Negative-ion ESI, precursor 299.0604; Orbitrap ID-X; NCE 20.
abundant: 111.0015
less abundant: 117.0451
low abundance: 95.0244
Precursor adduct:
[M-H]-
Which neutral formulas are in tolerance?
C13H14ClFN2O3 (-0.1 ppm), C14H12N4O2S (-1.4 ppm), C8H11F3N4O5 (-1.6 ppm), C15H18Cl2O2 (-2.4 ppm); 25 CHNOPSFCl formulas within 5 ppm
Assigned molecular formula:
C14H12N4O2S
Parent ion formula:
C14H11N4O2S-
Output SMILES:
N#Cc1cccc(NC(=O)OCCSc2ncccn2)c1
